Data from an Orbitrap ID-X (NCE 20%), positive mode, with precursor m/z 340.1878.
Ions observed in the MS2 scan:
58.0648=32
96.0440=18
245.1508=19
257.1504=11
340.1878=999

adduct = [M+H]+
neutral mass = 339.1808
candidate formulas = C17H21N7O (-0.7 ppm), C14H30NO6P (-1.6 ppm), C16H25F4NO2 (-4.8 ppm); 17 CHNOPSFCl formulas within 5 ppm
formula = C17H21N7O
precursor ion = C17H22N7O+
fragments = 58.0648 C3H8N+
smiles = Cc1cc(CN2CC3CN(c4ncnc5c4ncn5C)CC3C2)on1
